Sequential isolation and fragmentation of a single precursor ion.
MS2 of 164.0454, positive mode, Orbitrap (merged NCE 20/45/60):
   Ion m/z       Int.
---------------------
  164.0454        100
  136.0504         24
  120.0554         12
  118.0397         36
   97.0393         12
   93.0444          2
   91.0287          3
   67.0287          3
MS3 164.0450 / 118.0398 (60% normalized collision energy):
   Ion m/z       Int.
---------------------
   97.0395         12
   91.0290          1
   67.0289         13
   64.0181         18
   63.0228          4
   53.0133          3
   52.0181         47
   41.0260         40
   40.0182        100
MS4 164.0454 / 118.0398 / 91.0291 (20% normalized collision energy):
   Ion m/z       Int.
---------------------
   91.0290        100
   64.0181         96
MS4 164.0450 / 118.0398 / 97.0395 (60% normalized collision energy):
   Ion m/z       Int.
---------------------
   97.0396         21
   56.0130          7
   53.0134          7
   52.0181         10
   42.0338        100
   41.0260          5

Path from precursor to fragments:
C7H6N3O2+, minus CH2O2 gives C6H4N3+, minus CHN gives C5H3N2+
adduct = [M+H]+
formula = C7H5N3O2
name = IMIDAZO[1,2-A]PYRIMIDINE-6-CARBOXYLIC ACID
smiles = O=C(O)c1cnc2nccn2c1
